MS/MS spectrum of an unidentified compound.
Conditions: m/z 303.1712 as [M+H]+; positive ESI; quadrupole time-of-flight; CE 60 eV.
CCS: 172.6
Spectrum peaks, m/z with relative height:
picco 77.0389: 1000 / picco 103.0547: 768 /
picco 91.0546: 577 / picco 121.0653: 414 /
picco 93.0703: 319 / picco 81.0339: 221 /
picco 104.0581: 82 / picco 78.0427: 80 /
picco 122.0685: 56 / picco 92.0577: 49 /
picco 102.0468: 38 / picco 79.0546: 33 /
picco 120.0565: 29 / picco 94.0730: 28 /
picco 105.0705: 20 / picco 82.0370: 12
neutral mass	302.1630
precursor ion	C17H23N2O3+
fragments	121.0653 C8H9O+; 103.0547 C8H7+; 102.0468 C8H6+; 93.0703 C7H9+; 91.0546 C7H7+; 81.0339 C5H5O+; 79.0546 C6H7+; 77.0389 C6H5+
diagnostic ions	91.0546 = benzyl/tropylium; 77.0389 = phenyl
formula	C17H22N2O3
rdbe	8
groups	urea, benzene ring, furan
smiles	CCOc1cccc(C(C)NC(=O)N(C)Cc2ccco2)c1
